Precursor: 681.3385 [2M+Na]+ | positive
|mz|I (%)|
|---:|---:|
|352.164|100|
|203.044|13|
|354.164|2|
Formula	C18H23N3O3
Fragments	352.164 C18H23N3NaO3+, 203.044 C8H8N2NaO3+
Groups	amide, urea, benzene ring, furan
Smiles	CC(CCc1ccccc1)NC(=O)NCCNC(=O)c1ccco1
Instrument	Bruker timsTOF Pro 2
Collision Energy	60 eV
Ccs	260.2
